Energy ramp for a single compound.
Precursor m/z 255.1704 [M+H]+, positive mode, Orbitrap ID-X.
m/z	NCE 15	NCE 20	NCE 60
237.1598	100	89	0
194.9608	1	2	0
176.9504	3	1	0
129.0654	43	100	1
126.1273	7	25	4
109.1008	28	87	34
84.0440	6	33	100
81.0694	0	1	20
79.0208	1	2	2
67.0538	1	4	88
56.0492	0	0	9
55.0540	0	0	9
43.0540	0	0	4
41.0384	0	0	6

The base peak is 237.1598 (C13H21N2O2+) when the collision energy is low and 84.0440 (C4H6NO+) when it is high.
fragments: 237.1598 C13H21N2O2+, 129.0654 C5H9N2O2+, 126.1273 C8H16N+, 109.1008 C8H13+, 84.0440 C4H6NO+, 81.0694 C6H9+, 67.0538 C5H7+
formula: C13H22N2O3
smiles: CC1CCCC(O)(CNC(=O)C2CCC(=O)N2)C1
